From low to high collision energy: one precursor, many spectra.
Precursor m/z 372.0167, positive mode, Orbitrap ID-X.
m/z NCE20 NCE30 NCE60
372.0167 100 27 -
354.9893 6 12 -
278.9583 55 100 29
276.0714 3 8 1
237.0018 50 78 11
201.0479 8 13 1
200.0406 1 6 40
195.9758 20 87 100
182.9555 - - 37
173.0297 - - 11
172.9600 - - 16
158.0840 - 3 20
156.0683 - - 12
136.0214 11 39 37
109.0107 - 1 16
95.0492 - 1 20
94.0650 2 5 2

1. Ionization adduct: [M+H]+
2. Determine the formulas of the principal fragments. 354.9893 C17H12BrN2S+; 278.9583 C11H8BrN2S+; 237.0018 C10H10BrN2+; 201.0479 C11H9N2S+; 200.0406 C11H8N2S+; 158.0840 C10H10N2+; 156.0683 C10H8N2+; 136.0214 C7H6NS+
3. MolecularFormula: C17H14BrN3S
4. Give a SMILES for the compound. Cc1c(C(=S)Nc2ccccc2)cnn1-c1ccc(Br)cc1
5. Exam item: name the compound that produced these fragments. 1-(4-bromophenyl)-5-methyl-N-phenyl-1H-pyrazole-4-carbothioamide
